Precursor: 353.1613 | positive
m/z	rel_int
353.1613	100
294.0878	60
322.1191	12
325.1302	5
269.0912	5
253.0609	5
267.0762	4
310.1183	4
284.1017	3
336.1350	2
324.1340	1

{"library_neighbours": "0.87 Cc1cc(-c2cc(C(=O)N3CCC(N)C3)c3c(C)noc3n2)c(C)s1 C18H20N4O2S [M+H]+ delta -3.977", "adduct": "[M+H]+", "neutral_mass": "352.1535", "formula": "C19H20N4O3", "fragments": "325.1302 C17H17N4O3+; 322.1191 C18H16N3O3+; 294.0878 C16H12N3O3+", "smiles": "NC1CCN(C(=O)c2cc(-c3ccccc3OC)nc3onc(C)c23)C1", "instrument": "Bruker timsTOF Pro 2", "collision_energy": "20 eV", "ccs": "185.6"}
